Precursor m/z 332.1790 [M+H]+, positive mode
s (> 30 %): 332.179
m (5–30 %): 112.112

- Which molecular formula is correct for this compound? C18H25N3OS
- Assigned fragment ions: 112.112 C7H14N+
- Write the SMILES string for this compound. CC1CCN(CC(=O)Nc2sc3c(c2C#N)C(C)CCC3)CC1
- Instrument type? Orbitrap ID-X
- Which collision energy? 15% (normalized)
